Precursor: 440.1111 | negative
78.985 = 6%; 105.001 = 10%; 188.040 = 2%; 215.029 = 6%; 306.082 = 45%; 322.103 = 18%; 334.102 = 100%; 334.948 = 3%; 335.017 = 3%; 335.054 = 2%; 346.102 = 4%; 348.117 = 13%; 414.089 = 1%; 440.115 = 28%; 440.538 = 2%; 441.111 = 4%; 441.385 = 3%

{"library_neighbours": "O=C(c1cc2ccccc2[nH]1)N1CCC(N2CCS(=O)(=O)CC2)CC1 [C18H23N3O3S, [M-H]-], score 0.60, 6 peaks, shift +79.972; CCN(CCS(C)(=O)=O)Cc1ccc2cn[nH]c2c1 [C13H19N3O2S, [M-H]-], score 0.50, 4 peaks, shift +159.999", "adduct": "[M-H]-", "formula": "C22H23N3O3S2", "fragments": "348.117 C20H18N3OS-, 346.102 C20H16N3OS-, 334.102 C19H16N3OS-, 322.103 C18H16N3OS-, 306.082 C18H14N2OS-, 215.029 C11H7N2OS-, 105.001 C3H5O2S-, 78.985 CH3O2S-", "smiles": "O=C(Nc1ccc2nc(C3CC3)sc2c1)c1cccc(CN2CCS(=O)(=O)CC2)c1", "name": "N-(2-cyclopropyl-1,3-benzothiazol-6-yl)-3-[(1,1-dioxo-1lambda6-thiomorpholin-4-yl)methyl]benzamide", "instrument": "Bruker timsTOF Pro 2", "collision_energy": "40 eV", "ccs": "238.0"}
